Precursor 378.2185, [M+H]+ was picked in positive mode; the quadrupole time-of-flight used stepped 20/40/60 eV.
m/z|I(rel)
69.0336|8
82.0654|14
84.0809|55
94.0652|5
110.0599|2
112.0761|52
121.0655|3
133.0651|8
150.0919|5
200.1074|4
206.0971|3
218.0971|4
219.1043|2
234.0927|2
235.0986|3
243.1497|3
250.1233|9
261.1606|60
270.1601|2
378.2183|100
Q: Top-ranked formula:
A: C23H27N3O2
Q: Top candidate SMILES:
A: c1(OC)ccc(C(CNC(=O)C2CCN(C)C2)c2c[nH]c3ccccc23)cc1
